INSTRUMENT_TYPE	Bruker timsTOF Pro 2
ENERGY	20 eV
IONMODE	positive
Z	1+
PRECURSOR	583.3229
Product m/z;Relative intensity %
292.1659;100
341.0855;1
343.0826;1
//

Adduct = [2M+H]+
Formula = C15H21N3O3
Rdbe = 7
